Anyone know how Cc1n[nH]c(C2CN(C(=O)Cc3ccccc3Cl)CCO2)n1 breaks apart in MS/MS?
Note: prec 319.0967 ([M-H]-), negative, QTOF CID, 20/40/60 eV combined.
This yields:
STRONG, over 30%: 167.094 [C7H11N4O-]. MEDIUM, 5 to 30%: 95.050,96.057 [C4H6N3-],108.057 [C5H6N3-],121.052 [C5H5N4-],122.060,137.084 [C6H9N4-].
CCS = 173.8
